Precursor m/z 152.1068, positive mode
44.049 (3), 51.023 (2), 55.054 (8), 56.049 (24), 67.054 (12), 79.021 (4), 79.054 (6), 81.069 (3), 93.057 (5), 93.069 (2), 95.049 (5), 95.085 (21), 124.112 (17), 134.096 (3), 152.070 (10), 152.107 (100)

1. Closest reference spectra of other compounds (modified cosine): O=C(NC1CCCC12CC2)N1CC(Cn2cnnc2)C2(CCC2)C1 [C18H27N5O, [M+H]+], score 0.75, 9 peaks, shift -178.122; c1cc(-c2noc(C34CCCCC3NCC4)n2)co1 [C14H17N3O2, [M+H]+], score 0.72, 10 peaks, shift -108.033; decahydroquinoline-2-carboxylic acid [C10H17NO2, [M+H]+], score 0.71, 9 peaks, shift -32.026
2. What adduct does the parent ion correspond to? [M+H-H2O]+
3. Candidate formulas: C9H15NO2 (-1.1 ppm)
4. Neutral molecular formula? C9H15NO2
5. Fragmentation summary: 124.112 C8H14N+, 95.085 C7H11+, 56.049 C3H6N+
6. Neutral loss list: CO (carbon monoxide) to 124.112
7. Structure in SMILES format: N1CC2CCCC(C1)C2C(=O)O
8. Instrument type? Orbitrap ID-X, MSn scans merged into one pseudo-MS2
9. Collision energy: merged NCE 20/40/45/60
